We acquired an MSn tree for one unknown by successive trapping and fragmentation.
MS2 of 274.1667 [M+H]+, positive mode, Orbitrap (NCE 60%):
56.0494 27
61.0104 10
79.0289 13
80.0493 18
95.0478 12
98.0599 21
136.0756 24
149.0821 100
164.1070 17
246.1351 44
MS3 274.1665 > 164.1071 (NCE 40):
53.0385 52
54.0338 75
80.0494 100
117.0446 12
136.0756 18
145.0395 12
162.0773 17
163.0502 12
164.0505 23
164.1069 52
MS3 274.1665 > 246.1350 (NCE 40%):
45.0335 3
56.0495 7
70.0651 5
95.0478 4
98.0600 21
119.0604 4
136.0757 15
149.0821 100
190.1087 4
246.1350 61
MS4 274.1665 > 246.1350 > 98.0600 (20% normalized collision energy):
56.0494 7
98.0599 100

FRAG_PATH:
C14H20N5O+ -(C2H4)-> C12H16N5O+ -(C7H8N4)-> C5H8NO+
Composition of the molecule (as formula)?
C14H19N5O
Suggested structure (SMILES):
c12ccc(N3CCOC4(CCC4)C3)nn1c(CC)nn2
